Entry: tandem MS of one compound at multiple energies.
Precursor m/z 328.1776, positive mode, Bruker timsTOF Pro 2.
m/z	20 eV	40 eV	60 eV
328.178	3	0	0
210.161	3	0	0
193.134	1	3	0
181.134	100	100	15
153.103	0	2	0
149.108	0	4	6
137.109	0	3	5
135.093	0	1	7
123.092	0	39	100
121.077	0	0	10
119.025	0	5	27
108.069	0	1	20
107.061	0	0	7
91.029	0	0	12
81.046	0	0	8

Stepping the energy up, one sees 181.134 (C10H17N2O+) lose its lead to 123.092 (C7H11N2+).
1. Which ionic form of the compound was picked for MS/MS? [M+H]+
2. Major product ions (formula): 181.134 C10H17N2O+; 123.092 C7H11N2+; 119.025 C6H3N2O+; 108.069 C6H8N2+; 91.029 C5H3N2+
3. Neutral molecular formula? C17H21N5O2
4. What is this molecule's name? 5-{2-[1-(2-methoxyethyl)-1H-imidazol-2-yl]-3,3-dimethylazetidine-1-carbonyl}-1H-pyrrole-2-carbonitrile
5. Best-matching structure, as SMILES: COCCn1ccnc1C1N(C(=O)c2ccc(C#N)[nH]2)CC1(C)C
